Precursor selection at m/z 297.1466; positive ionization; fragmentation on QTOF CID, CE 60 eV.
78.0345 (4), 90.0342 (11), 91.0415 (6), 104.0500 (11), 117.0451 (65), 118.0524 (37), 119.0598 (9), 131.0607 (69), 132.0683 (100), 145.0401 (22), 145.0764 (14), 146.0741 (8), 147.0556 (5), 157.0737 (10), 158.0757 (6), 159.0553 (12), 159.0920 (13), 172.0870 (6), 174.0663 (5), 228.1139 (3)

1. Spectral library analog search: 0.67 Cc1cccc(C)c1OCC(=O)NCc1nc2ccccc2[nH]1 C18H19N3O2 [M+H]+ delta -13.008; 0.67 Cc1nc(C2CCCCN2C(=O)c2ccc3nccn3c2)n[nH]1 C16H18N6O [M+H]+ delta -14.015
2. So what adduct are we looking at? [M+H]+
3. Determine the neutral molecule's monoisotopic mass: 296.1386
4. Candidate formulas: C7H18ClFN10 (+1.6 ppm), C15H16N6O (+2.6 ppm), C10H22FN4O3P (-6.9 ppm), C10H16F4N6 (+7.0 ppm), C13H26Cl2N2O (-9.8 ppm); 32 CHNOPSFCl formulas within 10 ppm
5. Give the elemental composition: C15H16N6O
6. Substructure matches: amide; pyridine; pyrrolidine; imidazole
7. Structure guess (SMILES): c1cnnn1CC1CCCN1C(=O)c1ccc2nccn2c1
8. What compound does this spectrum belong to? 1-{[(2S)-1-{imidazo[1,2-a]pyridine-6-carbonyl}pyrrolidin-2-yl]methyl}-1H-1,2,3-triazole
